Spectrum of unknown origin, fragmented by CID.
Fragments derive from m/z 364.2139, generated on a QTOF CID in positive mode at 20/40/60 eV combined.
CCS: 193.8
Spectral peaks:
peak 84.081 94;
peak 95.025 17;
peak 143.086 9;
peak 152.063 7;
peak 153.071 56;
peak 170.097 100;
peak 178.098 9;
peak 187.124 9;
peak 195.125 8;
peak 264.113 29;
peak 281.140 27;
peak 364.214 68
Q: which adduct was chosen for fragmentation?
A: [M+H]+
Q: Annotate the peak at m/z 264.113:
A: C16H14N3O+
Q: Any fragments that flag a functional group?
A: 84.081 = tetrahydropyridinium (piperidine type)
Q: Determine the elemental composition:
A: C21H25N5O
Q: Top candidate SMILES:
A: NCC(NC(=O)c1ccn(C2CCCNC2)n1)c1ccc2ccccc2c1
